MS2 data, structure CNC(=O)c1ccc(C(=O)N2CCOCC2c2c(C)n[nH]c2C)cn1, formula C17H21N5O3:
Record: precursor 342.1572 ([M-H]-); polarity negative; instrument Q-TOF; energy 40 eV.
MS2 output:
96.046 202
107.061 128
109.078 135
122.048 43
135.056 76
136.064 876
137.072 999
Collision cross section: 186.5
